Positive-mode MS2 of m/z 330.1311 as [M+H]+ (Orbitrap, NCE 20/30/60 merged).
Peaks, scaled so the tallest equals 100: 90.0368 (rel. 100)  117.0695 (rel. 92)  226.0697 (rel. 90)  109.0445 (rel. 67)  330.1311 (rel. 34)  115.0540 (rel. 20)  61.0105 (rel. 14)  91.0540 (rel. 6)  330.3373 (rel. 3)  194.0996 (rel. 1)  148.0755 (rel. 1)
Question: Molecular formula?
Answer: C19H20FNOS
Question: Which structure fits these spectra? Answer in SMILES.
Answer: O=C(Cc1ccc(F)cc1)N1CCSC(c2ccccc2)CC1
